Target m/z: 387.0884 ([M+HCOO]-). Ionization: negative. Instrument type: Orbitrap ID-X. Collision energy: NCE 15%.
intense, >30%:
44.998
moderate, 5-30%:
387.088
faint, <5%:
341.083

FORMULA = C16H20Cl2N2O2
SMILES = CC1OCCC1NC(=O)NC1CC(c2ccc(Cl)c(Cl)c2)C1
